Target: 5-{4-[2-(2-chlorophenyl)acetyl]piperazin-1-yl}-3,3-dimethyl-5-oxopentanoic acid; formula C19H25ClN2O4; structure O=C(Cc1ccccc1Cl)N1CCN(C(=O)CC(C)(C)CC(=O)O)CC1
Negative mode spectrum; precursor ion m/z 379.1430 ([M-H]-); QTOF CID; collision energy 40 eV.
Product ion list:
strong [above 30% of base peak]: 227.1402 [C11H19N2O3-] | medium [5-30%]: 97.0667 [C6H9O-],127.0879 [C6H11N2O-],141.0559 [C7H9O3-],150.9966 [C8H4ClO-] | weak [below 5%]: 125.0157 [C7H6Cl-]
